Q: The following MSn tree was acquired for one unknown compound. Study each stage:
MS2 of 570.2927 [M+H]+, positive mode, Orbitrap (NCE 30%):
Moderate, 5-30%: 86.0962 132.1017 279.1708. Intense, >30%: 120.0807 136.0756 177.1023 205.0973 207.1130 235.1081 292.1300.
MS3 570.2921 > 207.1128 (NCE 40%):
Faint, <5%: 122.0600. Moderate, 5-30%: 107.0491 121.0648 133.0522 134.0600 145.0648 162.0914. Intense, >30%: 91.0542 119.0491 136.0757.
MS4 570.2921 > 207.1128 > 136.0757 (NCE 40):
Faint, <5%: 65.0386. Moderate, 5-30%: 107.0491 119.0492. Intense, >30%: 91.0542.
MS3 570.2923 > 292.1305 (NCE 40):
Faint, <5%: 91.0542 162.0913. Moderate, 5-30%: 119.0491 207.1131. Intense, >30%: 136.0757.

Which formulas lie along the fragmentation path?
C29H40N5O7+ -(C18H25N3O5)-> C11H15N2O2+ -(C3H5NO)-> C8H10NO+
C29H40N5O7+ -(C15H22N2O3)-> C14H18N3O4+
FORMULA	C29H39N5O7
SMILES	c1cc(CC(N)C(=O)NC(C)C(=O)NCC(=O)NC(Cc2ccccc2)C(=O)NC(CC(C)C)C(=O)O)ccc1O
NAME	DADLE
